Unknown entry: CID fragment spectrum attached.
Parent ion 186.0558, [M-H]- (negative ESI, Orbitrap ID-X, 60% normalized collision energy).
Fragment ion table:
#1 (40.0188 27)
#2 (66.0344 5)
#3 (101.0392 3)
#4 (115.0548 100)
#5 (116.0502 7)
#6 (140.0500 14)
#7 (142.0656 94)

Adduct [M-H]- -> M = 186.0558 + 1.0073 = 187.0631 Da
2 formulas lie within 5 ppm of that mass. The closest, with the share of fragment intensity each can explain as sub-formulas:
C11H9NO2 -1.3 ppm, 100%
C6H10ClN5 +3.2 ppm, 13%
C6H10ClN5 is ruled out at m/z 142.0656, a fragment that C11H9NO2 explains as C10H8N-.
Top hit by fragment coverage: C11H9NO2 [-1.3 ppm, RDBE 8]
Peak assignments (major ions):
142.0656 C10H8N-, loss of carbon dioxide (CO2)
140.0500 C10H6N-, loss of formic acid (or H2O + CO) (CH2O2)
66.0344 C4H4N-, loss of C7H4O2
Possible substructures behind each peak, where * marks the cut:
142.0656 *c1ccc(-c2ccccc2)[nH]1
140.0500 *c1ccc(-c2ccccc2)[nH]1
66.0344 *c1ccc(*)[nH]1
The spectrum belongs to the C11H9NO2 compound O=C(O)c1ccc(-c2ccccc2)[nH]1.
